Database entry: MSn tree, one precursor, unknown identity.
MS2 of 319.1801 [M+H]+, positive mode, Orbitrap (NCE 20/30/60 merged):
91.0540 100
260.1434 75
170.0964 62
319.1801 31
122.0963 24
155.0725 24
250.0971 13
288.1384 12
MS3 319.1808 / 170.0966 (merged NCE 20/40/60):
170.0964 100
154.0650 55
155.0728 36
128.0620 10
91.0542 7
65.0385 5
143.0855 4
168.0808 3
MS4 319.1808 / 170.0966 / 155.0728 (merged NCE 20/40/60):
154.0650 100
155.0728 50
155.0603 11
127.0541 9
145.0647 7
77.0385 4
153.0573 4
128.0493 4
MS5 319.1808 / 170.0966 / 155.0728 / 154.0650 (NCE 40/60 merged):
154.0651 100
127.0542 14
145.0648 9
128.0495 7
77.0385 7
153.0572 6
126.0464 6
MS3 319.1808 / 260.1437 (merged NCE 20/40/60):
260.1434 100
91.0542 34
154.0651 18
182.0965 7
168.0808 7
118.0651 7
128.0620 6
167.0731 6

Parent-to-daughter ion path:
C21H23N2O+, minus C9H11NO gives C12H12N+, minus CH3 gives C11H9N+, minus H gives C11H8N+
C21H23N2O+, minus C2H5NO gives C19H18N+
formula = C21H22N2O
smiles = Cc1ccc(-n2cccc2CC(=O)N(C)Cc2ccccc2)cc1
